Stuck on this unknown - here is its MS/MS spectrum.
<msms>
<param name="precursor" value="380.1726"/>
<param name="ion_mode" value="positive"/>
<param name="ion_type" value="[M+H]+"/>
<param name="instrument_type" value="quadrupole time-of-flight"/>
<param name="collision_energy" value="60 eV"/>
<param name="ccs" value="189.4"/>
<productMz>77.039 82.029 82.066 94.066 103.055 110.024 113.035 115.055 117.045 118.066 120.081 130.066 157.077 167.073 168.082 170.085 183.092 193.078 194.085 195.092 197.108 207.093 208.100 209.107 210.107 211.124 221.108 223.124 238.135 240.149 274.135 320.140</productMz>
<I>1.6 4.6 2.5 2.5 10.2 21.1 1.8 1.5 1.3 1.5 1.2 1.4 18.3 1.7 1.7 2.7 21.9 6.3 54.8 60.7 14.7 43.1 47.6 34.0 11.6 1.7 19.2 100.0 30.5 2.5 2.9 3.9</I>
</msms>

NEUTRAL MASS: 379.1644
PRECURSOR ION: C20H22N5O3+
FRAGMENTS: 223.124 C15H15N2+; 195.092 C13H11N2+; 194.085 C13H10N2+
FORMULA: C20H21N5O3
RDBE: 13
GROUPS: amide, imide, urea, benzene ring, piperidine, pyrimidine
SMILES: O=C1CC(C(=O)N2CCC(c3nccc(-c4ccccc4)n3)CC2)NC(=O)N1
NAME: (6S)-6-[4-(4-phenylpyrimidin-2-yl)piperidine-1-carbonyl]-1,3-diazinane-2,4-dione
